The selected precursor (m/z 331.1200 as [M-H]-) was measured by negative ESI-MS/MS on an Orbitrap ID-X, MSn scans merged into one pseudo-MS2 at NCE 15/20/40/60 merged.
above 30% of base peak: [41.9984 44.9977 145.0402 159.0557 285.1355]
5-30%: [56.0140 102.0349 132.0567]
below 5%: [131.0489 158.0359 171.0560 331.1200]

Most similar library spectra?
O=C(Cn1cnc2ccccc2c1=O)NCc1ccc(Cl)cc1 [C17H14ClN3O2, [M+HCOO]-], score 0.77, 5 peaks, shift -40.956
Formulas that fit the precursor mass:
C19H16N4O2 (-0.1 ppm), C11H26ClN2O5P (+1.5 ppm), C16H20ClF3N2 (+1.7 ppm), C14H17ClN8 (+2.4 ppm), C14H19F3N4S (-2.9 ppm); 33 CHNOPSFCl formulas within 5 ppm
Write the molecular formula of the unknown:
C19H16N4O2
Formula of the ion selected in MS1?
C19H15N4O2-
What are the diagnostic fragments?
41.9984 = cyanate
Assigned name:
3-cyano-N-[1-(3-phenyl-1,2,4-oxadiazol-5-yl)propan-2-yl]benzamide
2D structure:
CC(Cc1nc(-c2ccccc2)no1)NC(=O)c1cccc(C#N)c1
